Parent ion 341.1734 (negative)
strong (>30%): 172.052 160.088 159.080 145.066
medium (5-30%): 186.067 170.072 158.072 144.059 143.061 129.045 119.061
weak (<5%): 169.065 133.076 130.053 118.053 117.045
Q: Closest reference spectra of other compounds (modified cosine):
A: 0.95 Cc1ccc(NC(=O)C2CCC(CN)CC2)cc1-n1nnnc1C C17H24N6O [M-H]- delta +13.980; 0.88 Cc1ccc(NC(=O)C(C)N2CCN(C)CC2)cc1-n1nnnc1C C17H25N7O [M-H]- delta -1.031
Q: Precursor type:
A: [M-H]-
Q: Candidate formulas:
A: C14H31O7P (-0.2 ppm), C17H22N6O2 (+0.7 ppm), C15H32FO3PS (+3.8 ppm), C15H27N4O3P (-4.1 ppm); 45 CHNOPSFCl formulas within 10 ppm
Q: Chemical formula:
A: C17H22N6O2
Q: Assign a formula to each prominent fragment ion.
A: 158.072 C9H8N3-; 143.061 C9H7N2-; 130.053 C8H6N2-
Q: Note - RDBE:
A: 10
Q: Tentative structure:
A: Cc1ccc(NC(=O)CN2CCCCCC2=O)cc1-n1nnnc1C
Q: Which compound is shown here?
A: N-[4-methyl-3-(5-methyl-1H-1,2,3,4-tetrazol-1-yl)phenyl]-2-(2-oxoazepan-1-yl)acetamide
Q: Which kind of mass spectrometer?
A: Bruker timsTOF Pro 2
Q: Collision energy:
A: 60 eV
Q: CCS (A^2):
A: 188.8
